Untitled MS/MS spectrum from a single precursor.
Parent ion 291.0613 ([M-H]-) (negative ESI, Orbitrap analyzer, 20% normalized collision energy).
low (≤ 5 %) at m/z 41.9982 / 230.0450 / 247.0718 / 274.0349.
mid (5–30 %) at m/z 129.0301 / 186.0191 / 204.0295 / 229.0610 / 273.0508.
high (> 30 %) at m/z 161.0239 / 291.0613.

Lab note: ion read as [M-H]-, so M = 291.0613 + 1.0073 = 292.0686 Da.
26 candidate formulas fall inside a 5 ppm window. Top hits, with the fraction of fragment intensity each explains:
C9H16F4N2S2 -1.8 ppm, 67%
C11H14F2N2O3S -2.5 ppm, 93%
C13H12N2O6 -3.3 ppm, 100%
C12H15F2O4P +3.3 ppm, 57%
C12H18FO3PS -4.3 ppm, 79%
Formula C13H12N2O6 matches the most product ion signal (-3.3 ppm, 9 rings plus double bonds).
Main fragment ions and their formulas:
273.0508 C13H9N2O5-, loss of water (H2O)
230.0450 C12H8NO4-, loss of CH3NO2
229.0610 C12H9N2O3-, loss of CH2O3
204.0295 C10H6NO4-, loss of C3H5NO2
186.0191 C10H4NO3-, loss of C3H7NO3
161.0239 C9H5O3-, loss of C4H6N2O3
129.0301 C4H5N2O3-, loss of C9H6O3
Matched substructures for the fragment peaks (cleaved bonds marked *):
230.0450 *C(*)CNC(=O)c1cc2ccc(O)cc2oc1=O
229.0610 *c1ccc2cc(C(=O)NCC(*)N)c(=O)oc2c1
204.0295 *NC(=O)c1cc2ccc(O)cc2oc1=O
186.0191 *NC(=O)c1cc2ccc(*)cc2oc1=O
Solution: HADA (C13H12N2O6), SMILES NC(CNC(=O)c1cc2ccc(O)cc2oc1=O)C(=O)O.
